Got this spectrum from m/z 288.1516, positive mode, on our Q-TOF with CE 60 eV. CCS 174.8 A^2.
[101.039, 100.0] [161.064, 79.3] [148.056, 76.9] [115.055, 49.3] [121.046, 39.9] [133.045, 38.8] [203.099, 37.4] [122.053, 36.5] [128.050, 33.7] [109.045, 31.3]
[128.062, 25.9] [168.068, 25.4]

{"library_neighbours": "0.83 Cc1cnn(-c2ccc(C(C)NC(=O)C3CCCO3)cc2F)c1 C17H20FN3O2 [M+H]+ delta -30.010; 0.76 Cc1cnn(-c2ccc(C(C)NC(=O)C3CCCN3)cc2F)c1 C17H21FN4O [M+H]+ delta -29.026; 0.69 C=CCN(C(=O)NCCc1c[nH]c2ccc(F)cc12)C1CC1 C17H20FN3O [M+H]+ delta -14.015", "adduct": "[M+H]+", "neutral_mass": "287.1434", "formula": "C16H18FN3O", "fragments": "203.099 C12H12FN2+, 168.068 C11H8N2+, 161.064 C10H8FN+, 148.056 C9H7FN+, 122.053 C8H7F+, 121.046 C8H6F+, 109.045 C7H6F+, 101.039 C8H5+", "smiles": "Cc1cnn(-c2ccc(C(C)NC(=O)C3CC3)cc2F)c1"}
